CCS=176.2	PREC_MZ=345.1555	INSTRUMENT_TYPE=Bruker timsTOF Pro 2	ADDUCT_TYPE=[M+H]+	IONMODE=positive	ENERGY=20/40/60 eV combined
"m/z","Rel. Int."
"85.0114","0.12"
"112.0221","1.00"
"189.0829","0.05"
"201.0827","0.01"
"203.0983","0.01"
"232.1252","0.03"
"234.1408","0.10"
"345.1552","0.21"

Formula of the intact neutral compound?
C18H21FN4S
2D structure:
Cc1ncsc1CN(C)CC1CCN(c2ccc(F)cc2C#N)C1
